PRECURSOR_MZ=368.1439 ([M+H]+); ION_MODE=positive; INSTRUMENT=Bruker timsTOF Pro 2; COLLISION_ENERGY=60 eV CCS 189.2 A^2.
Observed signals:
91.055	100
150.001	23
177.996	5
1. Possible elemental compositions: C20H21N3O2S (+3.2 ppm), C12H22F5N3O2S (+3.6 ppm), C21H22NO3P (+7.9 ppm), C18H20F3N3S (+9.9 ppm); 87 CHNOPSFCl formulas within 10 ppm
2. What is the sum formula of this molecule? C20H21N3O2S
3. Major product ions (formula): 177.996 C8H4NO2S+; 150.001 C7H4NOS+; 91.055 C7H7+
4. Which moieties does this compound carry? amide, tertiary amine, benzene ring, pyrrolidine, furan, thiazole
5. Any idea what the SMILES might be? O=C(NCC1CCCN1Cc1ccccc1)c1cnc(-c2ccco2)s1
